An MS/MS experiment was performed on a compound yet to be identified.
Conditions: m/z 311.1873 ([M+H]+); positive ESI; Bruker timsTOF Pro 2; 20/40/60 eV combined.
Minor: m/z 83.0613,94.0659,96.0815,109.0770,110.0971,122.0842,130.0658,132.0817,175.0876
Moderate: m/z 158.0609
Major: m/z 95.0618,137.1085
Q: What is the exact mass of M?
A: 310.1794
Q: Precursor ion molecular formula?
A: C18H23N4O+
Q: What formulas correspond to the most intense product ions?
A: 158.0609 C10H8NO+, 137.1085 C8H13N2+, 95.0618 C5H7N2+
Q: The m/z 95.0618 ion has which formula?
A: C5H7N2+
Q: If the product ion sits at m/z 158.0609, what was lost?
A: C8H15N3
Q: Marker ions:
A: 130.0658 = indolylmethyl (quinolinium)
Q: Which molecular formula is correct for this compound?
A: C18H22N4O
Q: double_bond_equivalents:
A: 10
Q: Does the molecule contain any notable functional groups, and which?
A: amide; benzene ring; indole; pyrazole
Q: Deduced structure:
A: O=C(NC(c1cnn(C)c1)C(C)C)c1cn(C)c2ccccc12
